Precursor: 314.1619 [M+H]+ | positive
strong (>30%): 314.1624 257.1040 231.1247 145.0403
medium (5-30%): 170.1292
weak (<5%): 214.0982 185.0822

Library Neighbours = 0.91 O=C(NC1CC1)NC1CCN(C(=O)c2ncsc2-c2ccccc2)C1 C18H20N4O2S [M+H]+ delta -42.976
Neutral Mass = 313.1539
Formula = C16H19N5O2
Precursor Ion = C16H20N5O2+
Smiles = O=C(NC1CC1)NC1CCN(C(=O)c2cccc3[nH]cnc23)C1
Name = 1-[1-(1H-1,3-benzodiazole-4-carbonyl)pyrrolidin-3-yl]-3-cyclopropylurea
Instrument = Bruker timsTOF Pro 2
Collision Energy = 20 eV
Ccs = 175.7
